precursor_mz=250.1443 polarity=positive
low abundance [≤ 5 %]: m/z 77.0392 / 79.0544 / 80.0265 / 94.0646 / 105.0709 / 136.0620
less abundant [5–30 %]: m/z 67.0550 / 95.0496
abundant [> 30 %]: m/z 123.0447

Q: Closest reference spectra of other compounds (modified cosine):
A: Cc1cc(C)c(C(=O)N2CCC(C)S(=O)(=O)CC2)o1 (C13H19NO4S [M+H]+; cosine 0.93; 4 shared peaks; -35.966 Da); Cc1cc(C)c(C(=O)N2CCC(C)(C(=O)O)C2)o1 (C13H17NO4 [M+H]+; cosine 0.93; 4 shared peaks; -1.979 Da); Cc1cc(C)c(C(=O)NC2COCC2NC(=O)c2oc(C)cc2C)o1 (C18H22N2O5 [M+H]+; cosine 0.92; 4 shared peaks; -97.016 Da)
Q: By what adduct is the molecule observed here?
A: [M+H-H2O]+
Q: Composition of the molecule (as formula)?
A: C14H21NO4
Q: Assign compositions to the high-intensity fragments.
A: 123.0447 C7H7O2+; 95.0496 C6H7O+; 67.0550 C5H7+
Q: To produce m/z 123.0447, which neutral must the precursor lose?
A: C7H13NO
Q: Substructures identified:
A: amide; alcohol; furan
Q: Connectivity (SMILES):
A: C1CC(O)(CN(C)C(=O)c2ccoc2CC)CCO1
Q: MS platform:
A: Bruker timsTOF Pro 2
Q: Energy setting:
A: 40 eV
Q: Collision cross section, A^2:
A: 160.4
